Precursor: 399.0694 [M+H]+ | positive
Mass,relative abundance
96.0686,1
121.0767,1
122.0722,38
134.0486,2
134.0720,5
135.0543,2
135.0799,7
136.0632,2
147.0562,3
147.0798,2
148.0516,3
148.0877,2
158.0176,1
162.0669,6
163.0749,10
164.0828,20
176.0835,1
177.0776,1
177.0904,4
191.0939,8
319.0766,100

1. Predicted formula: C16H16ClFN4O3S
2. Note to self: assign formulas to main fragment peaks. 319.0766 C15H13ClFN4O+
3. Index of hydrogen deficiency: 10
4. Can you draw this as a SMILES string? Cc1c(-c2cc(CN(c3ccc(Cl)cc3F)S(C)(=O)=O)on2)cnn1C
5. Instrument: Bruker timsTOF Pro 2
6. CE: 40 eV
7. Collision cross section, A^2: 198.8
